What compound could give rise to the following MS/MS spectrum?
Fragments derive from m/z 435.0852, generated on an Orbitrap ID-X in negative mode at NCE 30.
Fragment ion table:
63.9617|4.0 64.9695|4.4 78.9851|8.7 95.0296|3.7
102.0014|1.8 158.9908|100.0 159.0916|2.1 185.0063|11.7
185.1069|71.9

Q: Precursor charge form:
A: [M-H]-
Q: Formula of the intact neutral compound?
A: C20H21FN2O4S2
Q: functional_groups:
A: sulfone, secondary amine, benzene ring, indole, aryl fluoride
Q: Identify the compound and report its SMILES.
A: O=S1(=O)CC(NCCc2c[nH]c3ccccc23)C(S(=O)(=O)c2ccc(F)cc2)C1
